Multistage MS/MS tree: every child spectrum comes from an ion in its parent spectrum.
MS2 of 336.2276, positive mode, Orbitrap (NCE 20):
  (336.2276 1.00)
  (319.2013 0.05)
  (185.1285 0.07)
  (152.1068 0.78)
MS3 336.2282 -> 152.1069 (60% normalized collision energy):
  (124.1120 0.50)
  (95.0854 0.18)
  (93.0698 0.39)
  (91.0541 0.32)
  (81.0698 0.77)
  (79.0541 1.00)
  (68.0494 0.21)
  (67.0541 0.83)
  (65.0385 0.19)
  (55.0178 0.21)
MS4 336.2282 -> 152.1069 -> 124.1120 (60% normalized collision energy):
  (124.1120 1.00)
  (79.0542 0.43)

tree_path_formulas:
C18H30N3O3+ -(C9H16N2O2)-> C9H14NO+ -(CO)-> C8H14N+
1. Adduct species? [M+H]+
2. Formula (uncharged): C18H29N3O3
3. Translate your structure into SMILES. O=C(CC1CC2CCC(C1)N2)N1CCN(C(=O)C2CCCO2)CC1
